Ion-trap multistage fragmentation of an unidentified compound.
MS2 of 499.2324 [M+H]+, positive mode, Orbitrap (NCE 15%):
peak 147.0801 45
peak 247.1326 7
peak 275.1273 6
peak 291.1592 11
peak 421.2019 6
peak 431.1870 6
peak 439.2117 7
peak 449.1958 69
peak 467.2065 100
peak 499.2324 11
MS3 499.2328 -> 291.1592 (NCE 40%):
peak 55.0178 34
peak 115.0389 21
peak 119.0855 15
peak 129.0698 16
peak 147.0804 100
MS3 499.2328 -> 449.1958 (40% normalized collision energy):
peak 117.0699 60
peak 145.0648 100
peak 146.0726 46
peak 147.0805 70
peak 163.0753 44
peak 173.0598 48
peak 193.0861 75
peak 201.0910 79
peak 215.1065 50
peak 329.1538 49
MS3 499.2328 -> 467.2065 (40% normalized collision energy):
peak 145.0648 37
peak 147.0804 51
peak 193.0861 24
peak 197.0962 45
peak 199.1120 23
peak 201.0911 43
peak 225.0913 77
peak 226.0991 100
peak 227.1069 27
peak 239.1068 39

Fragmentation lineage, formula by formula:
C28H35O8+ -(C11H12O4)-> C17H23O4+
C28H35O8+ -(CH6O2)-> C27H29O6+
C28H35O8+ -(CH4O)-> C27H31O7+
Q: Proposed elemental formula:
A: C28H34O8
Q: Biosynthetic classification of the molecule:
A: Terpenoids > Triterpenoids > Limonoids
Q: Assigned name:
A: Deacetylnimbin
Q: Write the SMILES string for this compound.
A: COC(=O)CC1C2(C)C3=C(C)C(c4ccoc4)CC3OC2C(O)C2C(C)(C(=O)OC)C=CC(=O)C21C
Q: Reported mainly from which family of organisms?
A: Meliaceae
